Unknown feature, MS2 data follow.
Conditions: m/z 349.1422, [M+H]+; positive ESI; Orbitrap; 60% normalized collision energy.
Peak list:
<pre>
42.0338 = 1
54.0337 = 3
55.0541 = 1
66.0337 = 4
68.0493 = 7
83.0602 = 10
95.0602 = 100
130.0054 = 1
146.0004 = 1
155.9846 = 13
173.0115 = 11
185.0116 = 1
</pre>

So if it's [M+H]+, the molecule itself is 349.1422 - 1.0073 = 348.1349 Da.
Taking C17H21ClN4O2 from the 42 candidates at 5 ppm (-1.1 ppm error, RDBE 9).
Fragment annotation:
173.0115 C6H6ClN2O2+, loss of C11H16N2
155.9846 C6H3ClNO2+, loss of C11H19N3
95.0602 C5H7N2+, loss of C12H15ClN2O2
83.0602 C4H7N2+, loss of C13H15ClN2O2
66.0337 C4H4N+, loss of C13H18ClN3O2
Substructures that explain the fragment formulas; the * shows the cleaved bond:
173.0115 *NC(=O)c1cnc(O*)c(Cl)c1
155.9846 *Oc1ncc(C(*)=O)cc1Cl
95.0602 *Cc1cn[nH]c1C
83.0602 *c1cn[nH]c1C
What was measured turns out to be n1cc(C(=O)NCc2cn[nH]c2C)cc(Cl)c1OC1CCCCC1, i.e. C17H21ClN4O2.
